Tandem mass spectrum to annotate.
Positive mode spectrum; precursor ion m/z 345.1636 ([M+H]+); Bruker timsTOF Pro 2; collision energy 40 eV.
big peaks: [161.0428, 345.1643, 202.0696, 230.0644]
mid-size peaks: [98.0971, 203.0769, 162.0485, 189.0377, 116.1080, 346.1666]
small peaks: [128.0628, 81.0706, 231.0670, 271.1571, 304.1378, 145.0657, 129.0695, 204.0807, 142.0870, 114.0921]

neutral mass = 344.1558
precursor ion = C19H25N2O2S+
fragments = 230.0644 C13H12NOS+, 202.0696 C12H12NS+, 98.0971 C6H12N+
formula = C19H24N2O2S
rdbe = 9
groups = amide, alcohol, benzene ring, pyrrolidine, thiazole
smiles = c1(CC(=O)N2CC(O)C(CC)C2)sc(C)nc1-c1ccc(C)cc1
name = 1-(3-ethyl-4-hydroxypyrrolidin-1-yl)-2-[2-methyl-4-(4-methylphenyl)-1,3-thiazol-5-yl]ethan-1-one
